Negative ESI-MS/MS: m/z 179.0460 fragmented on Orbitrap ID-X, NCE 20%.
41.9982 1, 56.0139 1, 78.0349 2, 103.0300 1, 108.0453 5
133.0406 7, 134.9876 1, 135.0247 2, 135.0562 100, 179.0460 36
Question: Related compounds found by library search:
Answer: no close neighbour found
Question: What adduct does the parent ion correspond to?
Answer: [M-H]-
Question: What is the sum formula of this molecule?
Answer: C8H8N2O3
Question: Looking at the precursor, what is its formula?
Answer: C8H7N2O3-
Question: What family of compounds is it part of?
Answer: Carboxylic acids and derivatives / Amino acids, peptides, and analogues
Question: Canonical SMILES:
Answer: O=C(O)CNC(=O)c1cccnc1
Question: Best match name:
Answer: Nicotinuric acid
